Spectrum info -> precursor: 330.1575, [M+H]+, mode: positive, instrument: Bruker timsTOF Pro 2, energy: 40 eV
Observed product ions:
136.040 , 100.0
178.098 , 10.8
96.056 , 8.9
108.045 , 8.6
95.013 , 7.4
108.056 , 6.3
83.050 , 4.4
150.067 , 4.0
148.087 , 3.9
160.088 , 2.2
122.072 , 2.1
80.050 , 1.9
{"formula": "C16H19N5O3", "smiles": "COc1ccc(C(=O)NC2CCOCC2Nc2ccncn2)cn1", "name": "6-methoxy-N-[(3S,4S)-3-[(pyrimidin-4-yl)amino]oxan-4-yl]pyridine-3-carboxamide"}
